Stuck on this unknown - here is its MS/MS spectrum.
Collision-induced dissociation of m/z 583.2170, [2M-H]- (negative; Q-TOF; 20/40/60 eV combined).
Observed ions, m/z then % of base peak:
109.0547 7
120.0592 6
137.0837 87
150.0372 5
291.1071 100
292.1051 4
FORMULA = C14H14F2N4O
SMILES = c1cc(F)c(F)c(CC(=O)NC2(c3nnc[nH]3)CCC2)c1
NAME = 2-(2,3-difluorophenyl)-N-[1-(4H-1,2,4-triazol-3-yl)cyclobutyl]acetamide
